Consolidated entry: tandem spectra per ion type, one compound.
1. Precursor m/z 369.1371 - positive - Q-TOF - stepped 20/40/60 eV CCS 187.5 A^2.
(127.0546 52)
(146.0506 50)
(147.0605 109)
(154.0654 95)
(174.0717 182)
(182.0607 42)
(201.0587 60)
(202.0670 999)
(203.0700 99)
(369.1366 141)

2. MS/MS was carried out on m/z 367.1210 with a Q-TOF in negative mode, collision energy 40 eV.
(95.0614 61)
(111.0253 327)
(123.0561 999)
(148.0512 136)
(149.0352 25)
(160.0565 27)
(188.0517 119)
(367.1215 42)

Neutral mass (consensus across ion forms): 368.1298 from 369.1371 as [M+H]+; 368.1283 from 367.1210 as [M-H]-
Q: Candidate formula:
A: C19H17FN4O3
Q: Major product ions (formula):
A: from the [M+H]+ precursor, 202.0670 C12H9FNO+, 174.0717 C11H9FN+, 154.0654 C11H8N+
Q: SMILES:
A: Cc1n[nH]c(=O)c(C(=O)NCc2cccnc2Oc2cccc(F)c2)c1C
Q: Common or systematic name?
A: N-{[2-(3-fluorophenoxy)pyridin-3-yl]methyl}-5,6-dimethyl-3-oxo-2,3-dihydropyridazine-4-carboxamide
